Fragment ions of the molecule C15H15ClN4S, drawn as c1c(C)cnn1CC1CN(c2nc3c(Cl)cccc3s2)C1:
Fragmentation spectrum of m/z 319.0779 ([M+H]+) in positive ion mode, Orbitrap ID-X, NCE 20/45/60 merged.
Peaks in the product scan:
strong (>30%): 319.0775 [C15H16ClN4S+] 196.9935 [C8H6ClN2S+] 237.0248 [C11H10ClN2S+]
medium (5-30%): 135.0915 [C8H11N2+] 169.9826 [C7H5ClNS+] 95.0602 [C5H7N2+] 123.0915 [C7H11N2+]
weak (<5%): 180.9839
